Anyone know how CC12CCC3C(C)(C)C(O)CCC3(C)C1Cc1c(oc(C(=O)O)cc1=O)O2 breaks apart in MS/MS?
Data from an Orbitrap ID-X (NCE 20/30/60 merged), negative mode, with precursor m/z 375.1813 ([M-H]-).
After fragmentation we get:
S (over 30%): 331.189 [C20H27O4-]. M (5 to 30%): 303.159 [C18H23O4-], 305.174 [C18H25O4-], 375.179 [C21H27O6-], 259.169 [C17H23O2-]. W (up to 5%): 231.175 [C16H23O-], 99.009, 55.019 [C3H3O-], 205.159 [C14H21O-], 189.092, 189.128 [C13H17O-], 323.184 [C18H27O5-].
